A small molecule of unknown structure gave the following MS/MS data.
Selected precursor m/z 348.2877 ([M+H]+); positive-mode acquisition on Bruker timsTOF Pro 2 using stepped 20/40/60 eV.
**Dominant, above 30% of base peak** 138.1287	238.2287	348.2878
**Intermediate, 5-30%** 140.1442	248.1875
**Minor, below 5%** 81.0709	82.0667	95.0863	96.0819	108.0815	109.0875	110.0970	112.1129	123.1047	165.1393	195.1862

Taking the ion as [M+H]+, the neutral mass is 348.2877 - 1.0073 = 347.2804 Da.
Q: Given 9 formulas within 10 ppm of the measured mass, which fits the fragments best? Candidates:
C15H34FN7O -1.3 ppm, 93%
C18H33N7 +2.0 ppm, 98%
C22H37NO2 -5.8 ppm, 93%
C15H37N7S -7.8 ppm, 93%
Annotation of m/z 248.1875 as C13H22N5+ requires C18H33N7; C22H37NO2 cannot supply it.
Top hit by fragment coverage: C18H33N7 [+2.0 ppm, RDBE 6]
Candidate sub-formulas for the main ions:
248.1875 C13H22N5+, loss of C5H12N2
238.2287 C14H28N3+, loss of C4H6N4
140.1442 C9H18N+, loss of C9H16N6
138.1287 C9H16N+, loss of C9H18N6
Fragmentation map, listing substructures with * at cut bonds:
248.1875 *CC1(C)CCN(C(C)c2nnnn2C2CC2)CC1
238.2287 *C(C)N1CCC(C)(CN2CCN(C)CC2)CC1
140.1442 *CC1(C)CCN(C(*)C)CC1
138.1287 *CC1(C)CCN(C(*)C)CC1
ID: CC(c1nnnn1C1CC1)N1CCC(C)(CN2CCN(C)CC2)CC1  FORMULA: C18H33N7
